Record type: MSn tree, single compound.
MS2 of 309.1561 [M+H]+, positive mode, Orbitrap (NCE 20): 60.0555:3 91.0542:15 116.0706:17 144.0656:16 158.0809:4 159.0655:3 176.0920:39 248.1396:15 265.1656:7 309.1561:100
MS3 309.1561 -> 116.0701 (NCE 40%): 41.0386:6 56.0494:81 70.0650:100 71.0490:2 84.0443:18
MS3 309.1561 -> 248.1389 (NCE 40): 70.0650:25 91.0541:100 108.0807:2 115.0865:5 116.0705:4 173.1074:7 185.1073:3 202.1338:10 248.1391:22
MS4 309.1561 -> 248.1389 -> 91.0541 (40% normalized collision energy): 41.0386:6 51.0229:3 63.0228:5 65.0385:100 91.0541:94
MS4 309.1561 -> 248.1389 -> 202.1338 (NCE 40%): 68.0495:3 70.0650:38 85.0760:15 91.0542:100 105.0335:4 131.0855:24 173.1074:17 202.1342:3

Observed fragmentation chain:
C14H21N4O4+ -(C9H11N3O2)-> C5H10NO2+
C14H21N4O4+ -(CH3NO2)-> C13H18N3O2+ -(C6H11N3O2)-> C7H7+
C14H21N4O4+ -(CH3NO2)-> C13H18N3O2+ -(CH2O2)-> C12H16N3+
Formula: C14H20N4O4
Smiles: NC(N)=NCCCC(NC(=O)OCc1ccccc1)C(=O)O
